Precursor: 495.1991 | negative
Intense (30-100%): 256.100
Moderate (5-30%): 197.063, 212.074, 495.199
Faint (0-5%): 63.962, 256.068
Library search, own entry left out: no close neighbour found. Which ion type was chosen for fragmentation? [M-H]-. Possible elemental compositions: C24H36N2O5S2 (-0.4 ppm), C24H28N6O6 (-1.3 ppm), C17H25F5N10O2 (-3.7 ppm); 157 CHNOPSFCl formulas within 5 ppm. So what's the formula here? C24H36N2O5S2. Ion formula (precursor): C24H35N2O5S2-. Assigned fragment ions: 256.100 C12H18NO3S-. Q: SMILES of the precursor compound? Cc1cc(C)c(C)c(S(=O)(=O)NCCN(CCO)S(=O)(=O)c2c(C)c(C)cc(C)c2C)c1C. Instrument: Orbitrap ID-X. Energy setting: NCE 20%.
